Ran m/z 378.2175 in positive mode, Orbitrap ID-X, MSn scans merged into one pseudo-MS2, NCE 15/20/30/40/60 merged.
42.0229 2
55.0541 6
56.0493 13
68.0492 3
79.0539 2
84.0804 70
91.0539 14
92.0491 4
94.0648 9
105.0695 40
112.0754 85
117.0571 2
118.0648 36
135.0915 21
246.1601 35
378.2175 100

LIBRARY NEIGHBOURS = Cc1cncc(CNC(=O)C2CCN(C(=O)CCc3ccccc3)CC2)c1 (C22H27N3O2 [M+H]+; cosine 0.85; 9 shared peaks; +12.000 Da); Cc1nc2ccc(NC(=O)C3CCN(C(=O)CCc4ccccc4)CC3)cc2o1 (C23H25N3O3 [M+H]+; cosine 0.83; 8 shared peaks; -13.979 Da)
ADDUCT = [M+H]+
CANDIDATE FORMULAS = C23H27N3O2 (-0.3 ppm), C15H31N5O4S (+1.5 ppm), C17H32ClF4NO (-1.7 ppm), C16H24FN9O (+3.8 ppm); 21 CHNOPSFCl formulas within 5 ppm
FORMULA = C23H27N3O2
FRAGMENTS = 246.1601 C14H20N3O+; 135.0915 C8H11N2+; 118.0648 C8H8N+; 112.0754 C6H10NO+; 105.0695 C8H9+; 91.0539 C7H7+; 84.0804 C5H10N+; 56.0493 C3H6N+
SMILES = O=C(NC1CC1c1cccnc1)C1CCN(C(=O)CCc2ccccc2)CC1
